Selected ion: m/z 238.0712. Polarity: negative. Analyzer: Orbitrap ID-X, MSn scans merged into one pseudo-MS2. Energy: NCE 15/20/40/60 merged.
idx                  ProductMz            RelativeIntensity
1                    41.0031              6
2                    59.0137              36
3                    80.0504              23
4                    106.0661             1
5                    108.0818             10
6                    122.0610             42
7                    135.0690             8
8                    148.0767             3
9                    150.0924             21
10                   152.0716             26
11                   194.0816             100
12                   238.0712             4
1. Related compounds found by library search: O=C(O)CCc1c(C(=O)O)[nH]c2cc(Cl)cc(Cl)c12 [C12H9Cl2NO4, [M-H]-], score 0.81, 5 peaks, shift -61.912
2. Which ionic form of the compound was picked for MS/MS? [M-H]-
3. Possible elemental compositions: C9H15F2NO2S (-2.8 ppm), C11H13NO5 (-3.7 ppm), C7H9F4N5 (-3.9 ppm); 5 CHNOPSFCl formulas within 5 ppm
4. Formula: C11H13NO5
5. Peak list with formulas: 194.0816 C10H12NO3-; 122.0610 C7H8NO-; 59.0137 C2H3O2-
6. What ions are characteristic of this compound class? 59.0137 = acetate or sugar cross-ring ion
7. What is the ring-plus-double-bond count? 6
8. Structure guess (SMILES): CC(=O)c1[nH]cc(CCC(=O)O)c1CC(=O)O
